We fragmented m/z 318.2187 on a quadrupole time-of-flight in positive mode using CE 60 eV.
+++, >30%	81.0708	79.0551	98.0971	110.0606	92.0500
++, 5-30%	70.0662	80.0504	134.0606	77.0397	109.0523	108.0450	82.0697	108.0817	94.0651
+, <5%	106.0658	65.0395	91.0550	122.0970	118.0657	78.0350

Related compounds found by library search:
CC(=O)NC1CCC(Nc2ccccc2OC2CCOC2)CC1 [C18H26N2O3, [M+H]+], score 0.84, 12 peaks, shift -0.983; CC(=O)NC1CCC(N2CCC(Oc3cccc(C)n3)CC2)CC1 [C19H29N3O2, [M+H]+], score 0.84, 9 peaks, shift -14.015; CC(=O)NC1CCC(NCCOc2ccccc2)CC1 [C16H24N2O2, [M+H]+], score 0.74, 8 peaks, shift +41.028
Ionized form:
[M+H]+
Which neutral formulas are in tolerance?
C11H27N9S (+1.3 ppm), C18H27N3O2 (+3.5 ppm), C13H28ClN7 (+6.2 ppm); 13 CHNOPSFCl formulas within 10 ppm
What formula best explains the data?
C18H27N3O2
Main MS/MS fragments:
98.0971 C6H12N+, 81.0708 C6H9+, 79.0551 C6H7+
Unsaturation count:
7
Connectivity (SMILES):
CC(=O)NC1CCC(NC2CCCOC2c2ccncc2)CC1
Identity:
N-(4-{[(2R,3S)-2-(pyridin-4-yl)oxan-3-yl]amino}cyclohexyl)acetamide
